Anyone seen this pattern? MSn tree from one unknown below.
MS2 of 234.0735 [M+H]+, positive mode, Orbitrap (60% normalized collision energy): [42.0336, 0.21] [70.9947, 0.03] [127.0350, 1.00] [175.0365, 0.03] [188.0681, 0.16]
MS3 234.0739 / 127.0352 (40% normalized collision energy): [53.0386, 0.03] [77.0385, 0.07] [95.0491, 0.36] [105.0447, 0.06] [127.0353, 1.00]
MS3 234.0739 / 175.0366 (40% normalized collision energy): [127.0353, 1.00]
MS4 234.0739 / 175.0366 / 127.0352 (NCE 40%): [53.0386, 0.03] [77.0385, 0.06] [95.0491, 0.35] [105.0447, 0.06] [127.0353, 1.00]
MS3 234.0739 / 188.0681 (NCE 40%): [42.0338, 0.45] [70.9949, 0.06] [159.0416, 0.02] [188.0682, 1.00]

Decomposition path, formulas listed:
C10H11F3NO2+, minus C3H6FNO2 gives C7H5F2+
C10H11F3NO2+, minus C2H5NO gives C8H6F3O+, minus CHFO gives C7H5F2+
C10H11F3NO2+, minus CH2O2 gives C9H9F3N+
- Which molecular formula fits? C10H10F3NO2
- Annotated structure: CNC(C(=O)O)c1ccc(C(F)(F)F)cc1
